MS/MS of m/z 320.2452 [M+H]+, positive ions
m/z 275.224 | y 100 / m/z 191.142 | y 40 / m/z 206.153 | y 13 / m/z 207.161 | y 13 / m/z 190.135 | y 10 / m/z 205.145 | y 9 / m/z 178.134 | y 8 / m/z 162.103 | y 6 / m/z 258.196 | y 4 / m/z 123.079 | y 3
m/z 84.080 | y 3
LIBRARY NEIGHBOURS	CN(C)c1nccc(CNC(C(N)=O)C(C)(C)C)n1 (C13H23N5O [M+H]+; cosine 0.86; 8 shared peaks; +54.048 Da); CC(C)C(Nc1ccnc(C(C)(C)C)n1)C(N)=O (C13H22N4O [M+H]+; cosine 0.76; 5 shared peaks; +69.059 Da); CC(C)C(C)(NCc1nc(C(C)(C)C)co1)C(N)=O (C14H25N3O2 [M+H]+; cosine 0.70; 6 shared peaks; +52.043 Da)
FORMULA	C17H29N5O
PRECURSOR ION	C17H30N5O+
DIAGNOSTIC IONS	84.080 = tetrahydropyridinium (piperidine type)
SMILES	Cc1cc(CNC(C(N)=O)C(C)(C)C)nc(N2CCCCC2)n1
INSTRUMENT	Bruker timsTOF Pro 2
COLLISION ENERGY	40 eV
CCS	179.7
